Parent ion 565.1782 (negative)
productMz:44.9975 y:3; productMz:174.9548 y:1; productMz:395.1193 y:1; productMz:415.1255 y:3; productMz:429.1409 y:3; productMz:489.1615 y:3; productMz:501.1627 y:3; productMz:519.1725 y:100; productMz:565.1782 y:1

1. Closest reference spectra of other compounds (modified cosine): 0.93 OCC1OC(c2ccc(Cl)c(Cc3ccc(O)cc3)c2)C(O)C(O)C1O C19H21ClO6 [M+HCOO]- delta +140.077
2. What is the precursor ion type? [M+HCOO]-
3. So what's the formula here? C26H27F3N2O6
4. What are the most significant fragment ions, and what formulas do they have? 519.1725 C26H26F3N2O6-; 501.1627 C26H24F3N2O5-
5. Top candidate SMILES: CC(C)(CO)c1cc2cc(NC(=O)C3(c4ccc5c(c4)OC(F)(F)O5)CC3)c(F)cc2n1CC(O)CO
6. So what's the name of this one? Tezacaftor
7. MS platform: Orbitrap ID-X
8. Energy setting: 15% (normalized)
